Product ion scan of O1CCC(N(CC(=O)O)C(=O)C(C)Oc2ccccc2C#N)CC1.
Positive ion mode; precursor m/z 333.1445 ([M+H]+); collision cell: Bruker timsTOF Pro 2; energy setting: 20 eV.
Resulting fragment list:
85.065,0.12 [C5H9O+]
146.060,0.10 [C9H8NO+]
175.087,0.05 [C10H11N2O+]
203.082,1.00 [C11H11N2O2+]
205.097,0.02 [C11H13N2O2+]
231.077,0.25 [C12H11N2O3+]
249.087,0.13 [C12H13N2O4+]
CCS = 173.0
